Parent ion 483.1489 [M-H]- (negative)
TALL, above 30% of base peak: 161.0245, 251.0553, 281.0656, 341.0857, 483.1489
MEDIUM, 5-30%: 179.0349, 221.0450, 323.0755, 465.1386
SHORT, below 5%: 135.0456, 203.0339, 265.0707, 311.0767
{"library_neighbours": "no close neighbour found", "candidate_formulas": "C20H27ClFN6O3P (+1.4 ppm), C13H31Cl2FN8O4S (+2.4 ppm), C22H28O12 (-3.9 ppm); 188 CHNOPSFCl formulas within 5 ppm", "formula": "C22H28O12", "precursor_ion": "C22H27O12-", "smiles": "CC(COC1OC(COC(=O)C=Cc2ccc(O)c(O)c2)C(O)C(O)C1O)C1(O)COC(=O)C1", "instrument": "Orbitrap ID-X", "collision_energy": "NCE 20"}
